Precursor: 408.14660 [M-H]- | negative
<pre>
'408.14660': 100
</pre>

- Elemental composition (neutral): C24H19N5O2
- Instrument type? Orbitrap ID-X
- CE: 20% (normalized)
